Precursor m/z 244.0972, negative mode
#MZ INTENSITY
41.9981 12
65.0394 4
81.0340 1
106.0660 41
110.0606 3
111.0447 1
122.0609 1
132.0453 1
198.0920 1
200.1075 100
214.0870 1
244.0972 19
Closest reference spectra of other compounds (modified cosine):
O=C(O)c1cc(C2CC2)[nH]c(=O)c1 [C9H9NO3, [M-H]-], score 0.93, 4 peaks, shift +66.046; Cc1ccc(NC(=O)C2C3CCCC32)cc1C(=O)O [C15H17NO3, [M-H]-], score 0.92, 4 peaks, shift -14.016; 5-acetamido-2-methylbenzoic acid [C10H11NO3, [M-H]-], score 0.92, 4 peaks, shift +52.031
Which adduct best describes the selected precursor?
[M-H]-
Formula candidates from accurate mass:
C9H16ClN5O (+0.6 ppm), C12H17F2NS (-2.0 ppm), C14H15NO3 (-2.9 ppm), C7H12FN7O2 (+3.4 ppm); 7 CHNOPSFCl formulas within 5 ppm
Write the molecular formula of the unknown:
C14H15NO3
What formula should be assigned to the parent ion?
C14H14NO3-
What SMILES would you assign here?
Cc1ccc(NC(=O)C2CC=CC2)cc1C(=O)O
Which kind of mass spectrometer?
Orbitrap ID-X, MSn scans merged into one pseudo-MS2
Energy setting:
merged NCE 20/30/40/60
